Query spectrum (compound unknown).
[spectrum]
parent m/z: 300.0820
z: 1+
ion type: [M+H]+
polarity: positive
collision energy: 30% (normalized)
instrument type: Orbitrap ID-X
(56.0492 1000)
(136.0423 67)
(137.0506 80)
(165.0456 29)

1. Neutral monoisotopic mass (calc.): 299.0740
2. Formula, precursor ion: C12H15FN3O3S+
3. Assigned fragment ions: 137.0506 C7H6FN2+; 136.0423 C4H10NO2S+; 56.0492 C3H6N+
4. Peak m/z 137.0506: C7H6FN2+
5. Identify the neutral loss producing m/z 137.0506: C5H9NO3S
6. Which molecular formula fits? C12H14FN3O3S
7. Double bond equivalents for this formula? 7
8. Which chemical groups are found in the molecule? sulfone; primary amine; benzene ring; aryl fluoride
9. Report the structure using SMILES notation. CS(=O)(=O)CCC(N)c1nc(-c2ccccc2F)no1
